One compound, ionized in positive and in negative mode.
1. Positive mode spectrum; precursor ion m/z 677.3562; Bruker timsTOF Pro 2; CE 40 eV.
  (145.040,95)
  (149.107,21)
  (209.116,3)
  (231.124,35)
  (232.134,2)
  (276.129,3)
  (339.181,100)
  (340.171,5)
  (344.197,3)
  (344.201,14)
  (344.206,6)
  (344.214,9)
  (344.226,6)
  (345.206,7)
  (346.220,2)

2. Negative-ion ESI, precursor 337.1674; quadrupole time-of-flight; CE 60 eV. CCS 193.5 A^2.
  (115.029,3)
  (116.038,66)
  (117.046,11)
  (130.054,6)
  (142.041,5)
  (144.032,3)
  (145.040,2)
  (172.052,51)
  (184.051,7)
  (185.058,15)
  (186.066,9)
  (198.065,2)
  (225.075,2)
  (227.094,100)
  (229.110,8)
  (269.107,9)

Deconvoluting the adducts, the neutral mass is 338.1745 from 677.3562 as [2M+H]+; 338.1747 from 337.1674 as [M-H]-.
formula	C19H22N4O2
fragments	from the [2M+H]+ precursor, 339.181 C19H23N4O2+; 231.124 C12H15N4O+; 149.107 C9H13N2+; 145.040 C8H5N2O+
smiles	O=C(CC1C=CCC1)N1CCN(C(=O)c2ccc3[nH]cnc3c2)CC1
